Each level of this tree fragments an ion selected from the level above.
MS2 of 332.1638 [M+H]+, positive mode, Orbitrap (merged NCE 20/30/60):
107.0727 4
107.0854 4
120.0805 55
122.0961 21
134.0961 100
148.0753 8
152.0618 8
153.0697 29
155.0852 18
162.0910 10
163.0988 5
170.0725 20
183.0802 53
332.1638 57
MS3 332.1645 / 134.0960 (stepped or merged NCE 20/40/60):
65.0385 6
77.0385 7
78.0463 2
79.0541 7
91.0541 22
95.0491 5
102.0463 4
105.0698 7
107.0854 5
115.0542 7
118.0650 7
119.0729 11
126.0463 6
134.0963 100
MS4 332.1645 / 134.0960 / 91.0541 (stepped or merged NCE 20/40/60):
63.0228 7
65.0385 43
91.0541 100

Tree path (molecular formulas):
C22H22NO2+, minus C13H10O2 gives C9H12N+, minus C2H5N gives C7H7+
Molecular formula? C22H21NO2. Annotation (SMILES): Cc1cccc(NC(=O)COc2ccc(-c3ccccc3)cc2)c1C.
